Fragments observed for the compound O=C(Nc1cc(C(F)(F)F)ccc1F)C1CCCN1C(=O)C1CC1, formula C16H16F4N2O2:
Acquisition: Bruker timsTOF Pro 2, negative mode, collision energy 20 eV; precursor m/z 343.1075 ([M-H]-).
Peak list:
mz[175.0256]=2, mz[186.0176]=28 [C8H3F3NO-], mz[283.0899]=2 [C16H12FN2O2-], mz[295.0698]=15 [C14H10F3N2O2-], mz[323.1017]=100 [C16H14F3N2O2-], mz[343.1088]=25 [C16H15F4N2O2-]
Collision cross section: 176.0
